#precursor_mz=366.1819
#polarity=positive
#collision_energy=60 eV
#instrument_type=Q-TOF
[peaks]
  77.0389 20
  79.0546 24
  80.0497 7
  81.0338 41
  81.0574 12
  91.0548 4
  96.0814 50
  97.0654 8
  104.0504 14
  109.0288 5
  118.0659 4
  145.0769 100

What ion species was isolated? [M+H]+. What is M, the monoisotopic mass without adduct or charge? 365.1739. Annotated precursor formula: C21H24N3O3+. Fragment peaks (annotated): 145.0769 C9H9N2+, 104.0504 C7H6N+, 97.0654 C6H9O+, 96.0814 C6H10N+, 81.0574 C5H7N+, 81.0338 C5H5O+, 79.0546 C6H7+, 77.0389 C6H5+. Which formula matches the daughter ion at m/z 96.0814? C6H10N+. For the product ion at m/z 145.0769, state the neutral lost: C12H15NO3. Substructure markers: 77.0389 = phenyl. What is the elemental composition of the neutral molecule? C21H23N3O3. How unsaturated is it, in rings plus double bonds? 12. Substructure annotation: amide, alcohol, benzene ring, furan, imidazole. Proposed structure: O=C(Cc1ccoc1)NC1CC(Cn2ccnc2-c2ccccc2)CC1O.
